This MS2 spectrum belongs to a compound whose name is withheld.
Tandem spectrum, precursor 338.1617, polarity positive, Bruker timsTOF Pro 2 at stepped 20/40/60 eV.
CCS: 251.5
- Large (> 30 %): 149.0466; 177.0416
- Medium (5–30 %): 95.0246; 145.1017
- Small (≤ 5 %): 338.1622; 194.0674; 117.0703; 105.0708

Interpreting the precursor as [M+H]+ gives M = 338.1617 - 1.0073, i.e. 337.1544 Da.
Only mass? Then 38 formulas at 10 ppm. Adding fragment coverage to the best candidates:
C9H21FN9O2P +1.3 ppm, 68%
C18H19N5O2 +1.6 ppm, 99%
C15H20FN5O3 -1.8 ppm, 99%
C13H20ClN9 +4.2 ppm, 68%
C15H23N5O2S -8.4 ppm, 99%
Fragment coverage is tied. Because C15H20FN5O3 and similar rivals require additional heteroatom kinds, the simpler C18H19N5O2 is chosen (+1.6 ppm; RDBE 12).
Key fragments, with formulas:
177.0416 C7H5N4O2+, loss of C11H15N
149.0466 C6H5N4O+, loss of C12H15NO
145.1017 C11H13+, loss of C7H7N5O2
These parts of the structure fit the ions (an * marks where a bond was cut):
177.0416 *C(=O)Cn1ncn2nccc2c1=O
149.0466 *Cn1ncn2nccc2c1=O
145.1017 *CC(C)(C)C(*)c1ccccc1
Answer: C18H19N5O2, n12cnn(CC(=O)N3CC(C)(C)C3c3ccccc3)c(=O)c1ccn2
